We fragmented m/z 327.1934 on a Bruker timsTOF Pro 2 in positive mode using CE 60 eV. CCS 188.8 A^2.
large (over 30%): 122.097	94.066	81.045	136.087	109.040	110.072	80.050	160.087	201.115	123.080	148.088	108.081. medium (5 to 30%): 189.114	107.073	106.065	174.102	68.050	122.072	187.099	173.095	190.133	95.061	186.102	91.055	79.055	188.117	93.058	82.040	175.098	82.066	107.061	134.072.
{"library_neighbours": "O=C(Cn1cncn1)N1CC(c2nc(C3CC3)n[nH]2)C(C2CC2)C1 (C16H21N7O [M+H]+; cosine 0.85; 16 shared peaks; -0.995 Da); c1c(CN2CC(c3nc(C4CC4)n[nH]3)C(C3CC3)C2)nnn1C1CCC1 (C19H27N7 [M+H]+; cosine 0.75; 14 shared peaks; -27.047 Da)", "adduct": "[M+H]+", "formula": "C17H22N6O", "smiles": "C1CC1C1CN(C(=O)Cn2ccnc2)CC1c1nc(C2CC2)n[nH]1"}
